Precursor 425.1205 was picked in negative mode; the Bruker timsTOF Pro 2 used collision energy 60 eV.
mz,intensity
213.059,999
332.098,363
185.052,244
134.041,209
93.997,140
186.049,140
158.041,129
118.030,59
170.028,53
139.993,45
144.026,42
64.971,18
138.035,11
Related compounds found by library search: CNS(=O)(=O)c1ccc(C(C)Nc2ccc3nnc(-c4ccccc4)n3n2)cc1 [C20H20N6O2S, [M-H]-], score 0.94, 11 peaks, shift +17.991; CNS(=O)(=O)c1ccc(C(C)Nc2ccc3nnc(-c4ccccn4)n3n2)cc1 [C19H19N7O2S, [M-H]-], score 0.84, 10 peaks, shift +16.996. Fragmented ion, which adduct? [M-H]-. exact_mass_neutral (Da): 426.1274. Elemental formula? C20H19FN6O2S. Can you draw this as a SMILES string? CNS(=O)(=O)c1ccc(C(C)Nc2ccc3nnc(-c4ccc(F)cc4)n3n2)cc1.
